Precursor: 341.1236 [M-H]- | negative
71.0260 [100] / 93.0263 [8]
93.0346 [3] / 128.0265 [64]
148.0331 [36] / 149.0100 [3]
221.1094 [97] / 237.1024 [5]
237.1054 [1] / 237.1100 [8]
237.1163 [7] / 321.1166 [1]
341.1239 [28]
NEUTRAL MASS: 342.1304
FORMULA: C15H17F3N4O2
RDBE: 8
SMILES: c1(F)ccc(C(C)(C)CNC(=O)NCc2nc(C(F)F)no2)cc1
INSTRUMENT: Bruker timsTOF Pro 2
COLLISION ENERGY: 20 eV
CCS: 171.5
